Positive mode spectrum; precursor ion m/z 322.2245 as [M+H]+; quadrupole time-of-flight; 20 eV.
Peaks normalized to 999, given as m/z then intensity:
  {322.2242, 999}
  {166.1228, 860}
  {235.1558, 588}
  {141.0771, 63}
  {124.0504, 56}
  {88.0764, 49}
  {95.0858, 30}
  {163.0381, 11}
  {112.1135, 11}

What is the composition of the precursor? C16H28N5O2+. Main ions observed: 235.1558 C12H19N4O+, 166.1228 C10H16NO+, 141.0771 C5H9N4O+, 124.0504 C5H6N3O+, 88.0764 C4H10NO+. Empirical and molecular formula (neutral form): C16H27N5O2. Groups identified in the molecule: amide, tertiary amine, morpholine. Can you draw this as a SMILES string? O=C(CCn1cncn1)NCC1(N2CCOCC2)CCCCC1.
